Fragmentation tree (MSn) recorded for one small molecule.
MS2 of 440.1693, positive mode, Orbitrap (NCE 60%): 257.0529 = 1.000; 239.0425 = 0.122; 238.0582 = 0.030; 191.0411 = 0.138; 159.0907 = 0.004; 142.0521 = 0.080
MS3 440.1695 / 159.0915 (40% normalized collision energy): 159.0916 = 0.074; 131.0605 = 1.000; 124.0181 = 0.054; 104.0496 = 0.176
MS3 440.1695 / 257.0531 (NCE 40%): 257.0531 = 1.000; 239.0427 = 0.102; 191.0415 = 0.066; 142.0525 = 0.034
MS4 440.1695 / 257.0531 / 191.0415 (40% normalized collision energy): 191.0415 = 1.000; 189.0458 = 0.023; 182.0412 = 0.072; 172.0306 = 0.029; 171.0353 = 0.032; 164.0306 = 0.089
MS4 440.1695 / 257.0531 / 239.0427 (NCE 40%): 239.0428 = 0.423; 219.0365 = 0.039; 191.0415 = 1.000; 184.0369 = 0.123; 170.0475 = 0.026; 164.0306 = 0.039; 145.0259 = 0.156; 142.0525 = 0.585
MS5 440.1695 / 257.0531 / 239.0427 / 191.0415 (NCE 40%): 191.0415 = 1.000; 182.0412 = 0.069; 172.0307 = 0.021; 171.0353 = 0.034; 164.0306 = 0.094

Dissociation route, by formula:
C23H21F3N5O+, minus C13H10F3N3O gives C10H11N2+
C23H21F3N5O+, minus C9H14FN3 gives C14H7F2N2O+, minus C4H2O gives C10H5F2N2+
C23H21F3N5O+, minus C9H14FN3 gives C14H7F2N2O+, minus H2O gives C14H5F2N2+, minus C4 gives C10H5F2N2+
Adduct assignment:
[M+H]+
Determine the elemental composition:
C23H20F3N5O
Suggested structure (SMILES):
N#Cc1ccc(N2CCCN(C(=O)c3ccn(-c4cccc(C(F)(F)F)c4)n3)CC2)cc1
